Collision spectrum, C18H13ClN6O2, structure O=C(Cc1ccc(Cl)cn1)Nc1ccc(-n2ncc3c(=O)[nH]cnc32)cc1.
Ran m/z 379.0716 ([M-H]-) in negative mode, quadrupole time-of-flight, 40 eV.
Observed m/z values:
126.012=0.10 C6H5ClN-,
182.036=0.23,
225.066=0.05,
226.073=0.02 C11H8N5O-,
252.053=1.00 C12H6N5O2-,
309.055=0.03,
379.071=0.03 C18H12ClN6O2-
CCS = 195.7
